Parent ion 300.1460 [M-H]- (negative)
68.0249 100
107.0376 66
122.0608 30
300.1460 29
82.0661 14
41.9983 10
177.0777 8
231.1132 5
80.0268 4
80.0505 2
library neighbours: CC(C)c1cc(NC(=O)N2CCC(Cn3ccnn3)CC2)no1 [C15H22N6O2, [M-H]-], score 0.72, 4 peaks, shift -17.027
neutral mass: 301.1539
formula: C15H19N5O2
fragments: 122.0608 C7H8NO-; 107.0376 C6H5NO-; 68.0249 C2H2N3-
diagnostic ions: 41.9983 = cyanate
groups: methoxy, urea, benzene ring, pyrrolidine
smiles: COc1cccc(NC(=O)N2CCCC2Cn2cncn2)c1
instrument: Orbitrap ID-X, MSn scans merged into one pseudo-MS2
collision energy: merged NCE 15/20/30/40/60
